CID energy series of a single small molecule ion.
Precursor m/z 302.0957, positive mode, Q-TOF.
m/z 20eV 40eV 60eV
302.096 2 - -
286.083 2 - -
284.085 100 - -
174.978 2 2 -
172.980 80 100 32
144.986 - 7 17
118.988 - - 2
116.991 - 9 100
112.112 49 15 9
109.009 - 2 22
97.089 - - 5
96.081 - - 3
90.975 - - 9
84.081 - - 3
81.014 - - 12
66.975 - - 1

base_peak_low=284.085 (C14H16ClFNO2+); base_peak_high=116.991 (C5H3ClF+)
{"adduct": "[M+H]+", "formula": "C14H17ClFNO3", "smiles": "Fc1cc(C(=O)N2CCCC2C(C)(C)O)cc(Cl)c1O"}
